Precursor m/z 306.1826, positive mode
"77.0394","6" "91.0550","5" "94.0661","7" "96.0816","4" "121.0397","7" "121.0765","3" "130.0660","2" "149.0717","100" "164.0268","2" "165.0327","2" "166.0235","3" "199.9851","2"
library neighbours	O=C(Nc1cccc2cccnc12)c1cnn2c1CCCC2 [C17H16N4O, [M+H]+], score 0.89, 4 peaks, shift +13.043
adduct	[M+H]+
candidate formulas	C13H24FN3O4 (+0.8 ppm), C15H28ClNO3 (-1.5 ppm), C16H23N3O3 (+4.5 ppm), C11H23F4N3O2 (+8.8 ppm); 17 CHNOPSFCl formulas within 10 ppm
formula	C16H23N3O3
precursor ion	C16H24N3O3+
smiles	O=C(O)CCC1CCCN(C(=O)c2n[nH]c3c2CCCC3)C1
instrument	Bruker timsTOF Pro 2
collision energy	60 eV
ccs	171.3
